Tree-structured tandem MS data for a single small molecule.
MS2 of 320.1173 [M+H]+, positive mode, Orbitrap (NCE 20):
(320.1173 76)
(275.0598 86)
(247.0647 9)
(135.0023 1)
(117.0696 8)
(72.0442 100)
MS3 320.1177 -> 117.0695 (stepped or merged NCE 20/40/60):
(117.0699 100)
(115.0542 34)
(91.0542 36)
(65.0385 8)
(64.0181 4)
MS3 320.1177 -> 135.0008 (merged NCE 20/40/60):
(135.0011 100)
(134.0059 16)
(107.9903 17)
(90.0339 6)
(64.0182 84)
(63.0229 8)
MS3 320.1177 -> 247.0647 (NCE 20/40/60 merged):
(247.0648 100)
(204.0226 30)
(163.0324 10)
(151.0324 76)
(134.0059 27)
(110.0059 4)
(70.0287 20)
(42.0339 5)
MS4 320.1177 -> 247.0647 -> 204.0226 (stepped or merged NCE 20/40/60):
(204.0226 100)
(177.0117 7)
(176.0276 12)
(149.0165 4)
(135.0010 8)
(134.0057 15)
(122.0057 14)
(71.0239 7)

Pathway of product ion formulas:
C14H18N5O2S+ -(C8H15N3O2)-> C6H3N2S+
C14H18N5O2S+ -(C3H7NO)-> C11H11N4OS+ -(C2H5N)-> C9H6N3OS+
1. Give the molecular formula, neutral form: C14H17N5O2S
2. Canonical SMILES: CN(C)C(=O)N1CCN(C(=O)c2ncnc3ccsc23)CC1
